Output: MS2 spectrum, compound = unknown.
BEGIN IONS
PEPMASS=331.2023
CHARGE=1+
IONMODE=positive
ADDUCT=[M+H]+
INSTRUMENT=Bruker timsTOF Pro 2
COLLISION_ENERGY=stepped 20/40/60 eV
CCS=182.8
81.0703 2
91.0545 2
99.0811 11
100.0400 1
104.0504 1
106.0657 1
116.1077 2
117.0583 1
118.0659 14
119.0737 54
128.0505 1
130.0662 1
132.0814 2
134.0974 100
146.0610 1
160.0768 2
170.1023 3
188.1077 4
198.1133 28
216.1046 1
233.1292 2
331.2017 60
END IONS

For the [M+H]+ case the neutral comes to 331.2023 - 1.0073 = 330.1950 Da.
10 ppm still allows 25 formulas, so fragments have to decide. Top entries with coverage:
C16H27FN2O4 -1.4 ppm, 86%
C19H26N2O3 +2.1 ppm, 97%
C17H28F2N2S +2.7 ppm, 87%
Flag: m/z 99.0811 has no C17H28F2N2S-derived formula; C19H26N2O3 gives C6H11O+.
Consensus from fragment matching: C19H26N2O3 (+2.1 ppm error, RDBE 8).
Working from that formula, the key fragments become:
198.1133 C10H16NO3+, loss of C9H11N
188.1077 C12H14NO+, loss of C7H13NO2
134.0974 C9H12N+, loss of C10H15NO3
119.0737 C8H9N+, loss of C11H18NO3
118.0659 C8H8N+, loss of C11H19NO3
99.0811 C6H11O+, loss of C13H16N2O2
Substructure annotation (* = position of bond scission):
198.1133 *C(=O)CC(*)C(=O)NC(C)C1CCCO1
188.1077 *C1CC(=O)N(c2ccccc2CC)C1
134.0974 *CN(*)c1ccccc1CC
119.0737 *N(*)c1ccccc1CC
Structure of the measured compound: 1-(2-ethylphenyl)-5-oxo-N-[1-(oxolan-2-yl)ethyl]pyrrolidine-3-carboxamide, C19H26N2O3, c1cccc(CC)c1N1CC(C(=O)NC(C)C2CCCO2)CC1=O.
